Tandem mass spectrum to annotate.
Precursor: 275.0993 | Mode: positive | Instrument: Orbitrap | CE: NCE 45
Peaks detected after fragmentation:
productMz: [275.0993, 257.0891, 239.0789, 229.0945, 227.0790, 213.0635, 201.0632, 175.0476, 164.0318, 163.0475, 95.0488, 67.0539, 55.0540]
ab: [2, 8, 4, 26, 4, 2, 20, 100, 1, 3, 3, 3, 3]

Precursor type [M+H]+; M(neutral) = 275.0993 - 1.0073 = 274.0920 Da.
Exam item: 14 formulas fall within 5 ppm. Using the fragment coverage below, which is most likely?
C10H10N8O2 -2.4 ppm, 98%
C9H14N4O6 +2.5 ppm, 76%
C12H13F3N2O2 -3.2 ppm, 98%
C7H19N2O7P -3.5 ppm, 97%
NOTE: C12H13F3N2O2 and C10H10N8O2 tie on coverage -> reporting C12H13F3N2O2 (-3.2 ppm, RDBE 6)
Annotated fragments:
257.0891 C12H12F3N2O+, loss of water (H2O)
229.0945 C11H12F3N2+, loss of formic acid (or H2O + CO) (CH2O2)
227.0790 C11H10F3N2+, loss of CH4O2
201.0632 C9H8F3N2+, loss of C3H6O2
175.0476 C7H6F3N2+, loss of C5H8O2
Annotation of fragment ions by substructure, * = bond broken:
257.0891 *C(=O)C1CCN(c2ccc(C(F)(F)F)cn2)CC1
229.0945 *C1CCN(c2ccc(C(F)(F)F)cn2)CC1
227.0790 *C1CCN(c2ccc(C(F)(F)F)cn2)CC1
Note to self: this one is O=C(O)C1CCN(c2ccc(C(F)(F)F)cn2)CC1, C12H13F3N2O2.
